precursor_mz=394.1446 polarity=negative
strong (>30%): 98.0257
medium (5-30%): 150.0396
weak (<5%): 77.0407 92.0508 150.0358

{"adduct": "[M+HCOO]-", "candidate_formulas": "C17H23N3O3S (+1.1 ppm), C14H24FN3O4S (-2.2 ppm), C16H25ClFNO4 (+2.2 ppm), C11H25F2N3O5S (-5.4 ppm), C13H23N3O8 (-6.1 ppm); 62 CHNOPSFCl formulas within 10 ppm", "formula": "C17H23N3O3S", "fragments": "98.0257 C4H4NO2-", "smiles": "O=C(NCC)C(C)NC(=O)CCC(=O)N1CCSc2ccccc21", "instrument": "Bruker timsTOF Pro 2", "collision_energy": "60 eV", "ccs": "193.3"}
